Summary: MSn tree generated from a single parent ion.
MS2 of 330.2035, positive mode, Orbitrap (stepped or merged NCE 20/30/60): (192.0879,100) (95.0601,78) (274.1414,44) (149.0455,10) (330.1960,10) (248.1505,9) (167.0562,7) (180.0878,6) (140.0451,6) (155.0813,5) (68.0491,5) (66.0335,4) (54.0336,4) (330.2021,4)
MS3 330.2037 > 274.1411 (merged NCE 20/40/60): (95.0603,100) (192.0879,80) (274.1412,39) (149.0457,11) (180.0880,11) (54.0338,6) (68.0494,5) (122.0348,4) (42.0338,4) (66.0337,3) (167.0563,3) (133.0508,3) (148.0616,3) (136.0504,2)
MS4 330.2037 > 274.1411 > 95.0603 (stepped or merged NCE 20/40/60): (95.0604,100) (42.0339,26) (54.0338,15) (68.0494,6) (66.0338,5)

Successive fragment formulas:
C16H24N7O+ -(C4H8)-> C12H16N7O+ -(C7H9N5O)-> C5H7N2+
The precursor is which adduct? [M+H]+
What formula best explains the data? C16H23N7O
Translate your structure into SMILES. COc1nc(N(C)Cc2cnn(C)c2)nc2c1cnn2C(C)(C)C
